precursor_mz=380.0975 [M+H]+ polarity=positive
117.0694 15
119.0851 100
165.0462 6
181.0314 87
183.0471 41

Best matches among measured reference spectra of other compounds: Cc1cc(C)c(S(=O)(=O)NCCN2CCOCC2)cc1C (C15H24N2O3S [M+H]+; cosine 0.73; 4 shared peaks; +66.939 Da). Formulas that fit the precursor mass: C15H19F2NO6S (+0.3 ppm), C12H24Cl2FN3O3S (+0.7 ppm), C20H20Cl2FNO (-1.0 ppm), C18H21NO4S2 (-2.6 ppm); 69 CHNOPSFCl formulas within 5 ppm. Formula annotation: C18H21NO4S2. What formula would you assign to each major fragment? 183.0471 C9H11O2S+, 181.0314 C9H9O2S+, 119.0851 C9H11+. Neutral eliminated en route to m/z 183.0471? C9H11NO2S. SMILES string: C(CS(=O)(=O)NC1CS(=O)(=O)Cc2ccccc21)c1ccc(C)cc1. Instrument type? Orbitrap ID-X. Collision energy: NCE 20%.
